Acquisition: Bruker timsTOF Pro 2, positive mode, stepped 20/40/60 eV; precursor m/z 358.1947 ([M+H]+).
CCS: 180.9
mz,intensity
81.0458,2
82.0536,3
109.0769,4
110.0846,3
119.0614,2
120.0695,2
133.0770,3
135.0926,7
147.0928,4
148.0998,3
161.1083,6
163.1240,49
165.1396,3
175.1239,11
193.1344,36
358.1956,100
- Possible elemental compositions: C20H27N3OS (-0.2 ppm), C12H31N5O3S2 (+1.7 ppm), C17H25F2N3O3 (+2.9 ppm); 45 CHNOPSFCl formulas within 10 ppm
- Formula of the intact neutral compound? C17H25F2N3O3
- Putative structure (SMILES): CCn1ccnc1C(NC(=O)C(F)(F)C1(O)CCC1)C1CCOCC1
